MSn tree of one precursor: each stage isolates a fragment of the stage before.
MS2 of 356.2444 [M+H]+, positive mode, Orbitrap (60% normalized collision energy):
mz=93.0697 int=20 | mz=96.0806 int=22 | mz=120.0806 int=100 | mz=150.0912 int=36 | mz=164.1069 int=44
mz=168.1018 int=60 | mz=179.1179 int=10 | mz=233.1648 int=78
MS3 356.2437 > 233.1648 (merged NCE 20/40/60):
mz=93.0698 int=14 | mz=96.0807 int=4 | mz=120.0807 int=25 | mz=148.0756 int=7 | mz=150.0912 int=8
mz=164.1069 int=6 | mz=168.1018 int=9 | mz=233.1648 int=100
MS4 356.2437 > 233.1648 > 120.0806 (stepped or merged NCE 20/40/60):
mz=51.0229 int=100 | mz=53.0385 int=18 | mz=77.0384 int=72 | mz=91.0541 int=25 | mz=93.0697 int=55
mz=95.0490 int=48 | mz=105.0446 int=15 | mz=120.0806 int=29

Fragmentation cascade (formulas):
C20H30N5O+ -(C6H9N3)-> C14H21N2O+ -(C6H11NO)-> C8H10N+
Question: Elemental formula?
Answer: C20H29N5O
Question: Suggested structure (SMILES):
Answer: COc1c(C)cnc(CN2CCCC(N(C)c3ncc(C)cn3)C2)c1C
Question: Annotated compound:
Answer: N-{1-[(4-methoxy-3,5-dimethylpyridin-2-yl)methyl]piperidin-3-yl}-N,5-dimethylpyrimidin-2-amine
